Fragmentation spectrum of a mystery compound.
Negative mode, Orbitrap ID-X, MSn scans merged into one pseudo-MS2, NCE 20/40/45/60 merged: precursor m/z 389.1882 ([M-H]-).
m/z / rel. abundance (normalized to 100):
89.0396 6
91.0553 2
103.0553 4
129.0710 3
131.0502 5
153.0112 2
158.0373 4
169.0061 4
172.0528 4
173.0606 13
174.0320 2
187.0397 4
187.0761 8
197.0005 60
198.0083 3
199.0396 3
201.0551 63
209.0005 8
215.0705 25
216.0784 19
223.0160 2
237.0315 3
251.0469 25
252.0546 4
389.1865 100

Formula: C23H31ClO3
Groups: aldehyde, phenol, benzene ring, aryl chloride, prenyl
Smiles: CC(C)=CCCC(C)=CCCC(C)=CCc1c(O)c(Cl)c(C)c(C=O)c1O
Name: Ilicicolin A
